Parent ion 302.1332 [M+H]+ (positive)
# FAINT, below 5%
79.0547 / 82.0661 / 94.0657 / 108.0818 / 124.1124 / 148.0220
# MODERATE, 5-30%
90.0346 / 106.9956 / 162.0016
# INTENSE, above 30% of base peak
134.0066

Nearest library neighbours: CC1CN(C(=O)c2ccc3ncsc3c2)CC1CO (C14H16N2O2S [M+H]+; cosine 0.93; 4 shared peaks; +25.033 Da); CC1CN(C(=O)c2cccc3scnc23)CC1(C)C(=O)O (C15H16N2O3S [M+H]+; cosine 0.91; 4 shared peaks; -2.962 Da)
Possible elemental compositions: C8H21ClFN7S (+2.5 ppm), C16H19N3OS (+3.5 ppm), C8H23N5O3S2 (+5.6 ppm), C9H16FN9S (+8.6 ppm); 31 CHNOPSFCl formulas within 10 ppm
Which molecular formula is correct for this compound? C16H19N3OS
Structure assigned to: N-(1-cyclopropyl-4-methylpyrrolidin-3-yl)thieno[3,2-b]pyridine-6-carboxamide
Deduced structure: n1cc(C(=O)NC2CN(C3CC3)CC2C)cc2sccc12
MS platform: Bruker timsTOF Pro 2
CE: 60 eV
CCS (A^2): 175.8
